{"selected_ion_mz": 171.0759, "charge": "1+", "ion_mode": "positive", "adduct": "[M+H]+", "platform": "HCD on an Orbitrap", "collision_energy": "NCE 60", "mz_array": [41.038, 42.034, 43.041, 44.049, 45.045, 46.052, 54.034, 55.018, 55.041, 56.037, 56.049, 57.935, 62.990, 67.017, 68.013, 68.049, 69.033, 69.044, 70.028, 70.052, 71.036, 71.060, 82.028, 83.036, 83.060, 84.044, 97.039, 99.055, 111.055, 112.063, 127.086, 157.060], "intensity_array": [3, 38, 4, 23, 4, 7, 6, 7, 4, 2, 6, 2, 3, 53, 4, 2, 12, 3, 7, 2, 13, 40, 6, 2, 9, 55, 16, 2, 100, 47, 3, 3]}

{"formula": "C7H10N2O3", "smiles": "COc1c(C(=O)O)c(C)nn1C"}
